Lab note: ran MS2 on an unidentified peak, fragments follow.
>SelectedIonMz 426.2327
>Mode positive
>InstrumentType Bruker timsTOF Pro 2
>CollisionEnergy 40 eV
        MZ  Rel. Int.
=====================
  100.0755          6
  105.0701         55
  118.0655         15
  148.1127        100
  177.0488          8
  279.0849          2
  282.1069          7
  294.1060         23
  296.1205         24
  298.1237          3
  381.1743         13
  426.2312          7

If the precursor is [M+H]+, then M = 426.2327 - 1.0073 = 425.2254 Da.
Accurate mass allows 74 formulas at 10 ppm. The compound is C23H31N5OS (+1.2 ppm, 11 rings plus double bonds).
Which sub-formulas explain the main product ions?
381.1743 C21H25N4OS+, loss of dimethylamine or ethylamine (C2H7N)
296.1205 C17H18N3S+, loss of C6H14N2O
294.1060 C17H16N3S+, loss of C6H16N2O
177.0488 C9H9N2S+, loss of C14H23N3O
148.1127 C10H14N+, loss of C13H18N4OS
118.0655 C8H8N+, loss of C15H24N4OS
105.0701 C8H9+, loss of C15H23N5OS
Bond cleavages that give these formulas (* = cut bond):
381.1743 *Cc1ccccc1CNc1nc(CN2CCOCC2)nc2sc(C)c(C)c12
296.1205 *Cc1nc(NCc2ccccc2C*)c2c(C)c(C)sc2n1
294.1060 *Cc1nc(NCc2ccccc2C*)c2c(C)c(C)sc2n1
177.0488 *Cc1nc(*)c2c(C)c(C)sc2n1
The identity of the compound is Cc1sc2nc(CN3CCOCC3)nc(NCc3ccccc3CN(C)C)c2c1C, formula C23H31N5OS.
